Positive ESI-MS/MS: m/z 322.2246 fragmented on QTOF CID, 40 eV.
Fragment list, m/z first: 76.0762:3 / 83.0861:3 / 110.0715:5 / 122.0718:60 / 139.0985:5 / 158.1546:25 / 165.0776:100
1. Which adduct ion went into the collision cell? [M+H]+
2. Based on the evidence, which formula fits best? C16H27N5O2
3. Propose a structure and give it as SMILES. CC(O)CN(C(=O)NCc1nnc2n1CCC2)C1CCCCC1
